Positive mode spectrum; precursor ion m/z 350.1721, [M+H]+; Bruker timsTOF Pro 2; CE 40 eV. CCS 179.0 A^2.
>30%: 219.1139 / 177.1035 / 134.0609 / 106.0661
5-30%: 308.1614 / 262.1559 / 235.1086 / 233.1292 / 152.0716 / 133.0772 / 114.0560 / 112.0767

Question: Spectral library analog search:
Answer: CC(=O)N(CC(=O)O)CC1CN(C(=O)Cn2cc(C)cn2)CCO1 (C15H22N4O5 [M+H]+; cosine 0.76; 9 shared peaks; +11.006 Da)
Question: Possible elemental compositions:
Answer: C14H24FN3O6 (-0.3 ppm), C17H23N3O5 (+3.0 ppm), C17H23F4NO2 (-4.8 ppm), C20H28ClNS (+4.9 ppm); 46 CHNOPSFCl formulas within 10 ppm
Question: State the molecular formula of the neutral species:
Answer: C17H23N3O5
Question: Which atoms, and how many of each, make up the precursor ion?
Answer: C17H24N3O5+
Question: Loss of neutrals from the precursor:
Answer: C2H2O (ketene) to 308.1614
Question: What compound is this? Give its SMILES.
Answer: CCc1ccnc(C(=O)N2CCOC(CN(CC(=O)O)C(C)=O)C2)c1
Question: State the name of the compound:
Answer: 2-(N-{[4-(4-ethylpyridine-2-carbonyl)morpholin-2-yl]methyl}acetamido)acetic acid
